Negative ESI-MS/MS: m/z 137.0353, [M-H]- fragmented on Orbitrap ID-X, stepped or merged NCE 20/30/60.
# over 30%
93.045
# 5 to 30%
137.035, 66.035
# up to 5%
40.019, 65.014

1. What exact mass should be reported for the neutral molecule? 138.0429
2. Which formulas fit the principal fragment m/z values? 93.045 C5H5N2-, 65.014 C3HN2-
3. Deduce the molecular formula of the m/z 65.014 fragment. C3HN2-
4. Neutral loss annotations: CO2 (carbon dioxide) to 93.045
5. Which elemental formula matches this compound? C6H6N2O2
6. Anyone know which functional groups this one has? carboxylic acid; imidazole
7. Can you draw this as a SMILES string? c1ncc(C=CC(=O)O)[nH]1
8. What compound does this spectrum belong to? urocanic acid
9. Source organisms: Homo sapiens
